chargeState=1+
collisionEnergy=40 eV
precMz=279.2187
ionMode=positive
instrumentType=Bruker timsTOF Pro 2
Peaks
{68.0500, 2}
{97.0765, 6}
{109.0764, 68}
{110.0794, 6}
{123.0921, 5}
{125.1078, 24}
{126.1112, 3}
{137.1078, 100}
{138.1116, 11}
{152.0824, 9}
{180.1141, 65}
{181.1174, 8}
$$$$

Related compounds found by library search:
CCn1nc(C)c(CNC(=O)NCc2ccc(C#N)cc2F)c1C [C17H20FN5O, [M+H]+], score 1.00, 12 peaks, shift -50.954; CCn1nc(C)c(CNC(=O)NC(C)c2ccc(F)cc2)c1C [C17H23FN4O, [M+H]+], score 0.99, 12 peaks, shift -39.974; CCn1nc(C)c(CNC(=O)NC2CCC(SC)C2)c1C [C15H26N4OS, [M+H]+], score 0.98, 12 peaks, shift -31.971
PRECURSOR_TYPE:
[M+H]+
Formulas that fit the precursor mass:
C12H27FN4O2 (-1.4 ppm), C15H26N4O (+2.7 ppm), C13H31N2O2P (-3.2 ppm), C14H31ClN2O (-3.8 ppm), C14H30O5 (+7.5 ppm); 7 CHNOPSFCl formulas within 10 ppm
Deduce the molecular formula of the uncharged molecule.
C15H26N4O
Precursor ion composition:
C15H27N4O+
Which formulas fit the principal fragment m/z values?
180.1141 C9H14N3O+, 152.0824 C7H10N3O+, 137.1078 C8H13N2+, 125.1078 C7H13N2+, 123.0921 C7H11N2+, 109.0764 C6H9N2+, 97.0765 C5H9N2+
Top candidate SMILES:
CCn1nc(C)c(CNC(=O)NC2(C(C)C)CC2)c1C
